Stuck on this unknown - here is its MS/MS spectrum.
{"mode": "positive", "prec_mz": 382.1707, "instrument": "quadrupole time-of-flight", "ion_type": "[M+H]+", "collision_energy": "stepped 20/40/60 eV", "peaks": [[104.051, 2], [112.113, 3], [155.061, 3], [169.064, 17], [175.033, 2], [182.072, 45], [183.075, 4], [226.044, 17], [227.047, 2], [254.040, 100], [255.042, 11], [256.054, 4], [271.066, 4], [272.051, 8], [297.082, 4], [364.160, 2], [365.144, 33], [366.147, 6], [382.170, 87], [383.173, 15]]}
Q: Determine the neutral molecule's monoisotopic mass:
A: 381.1623
Q: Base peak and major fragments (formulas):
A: 365.144 C20H21N4OS+, 297.082 C15H13N4OS+, 256.054 C13H10N3OS+, 254.040 C13H8N3OS+, 226.044 C12H8N3S+
Q: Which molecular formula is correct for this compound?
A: C20H23N5OS
Q: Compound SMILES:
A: CC(N)C1CCCN(C(=O)c2csc(-c3cnn(-c4ccccc4)c3)n2)C1
